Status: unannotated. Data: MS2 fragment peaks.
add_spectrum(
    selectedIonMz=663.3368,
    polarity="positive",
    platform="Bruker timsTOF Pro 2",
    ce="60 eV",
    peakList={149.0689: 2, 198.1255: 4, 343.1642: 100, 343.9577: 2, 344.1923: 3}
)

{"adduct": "[2M+Na]+", "formula": "C17H24N2O4", "smiles": "CNC(=O)C1(COC)CCCN1Cc1ccc2c(c1)OCCO2"}
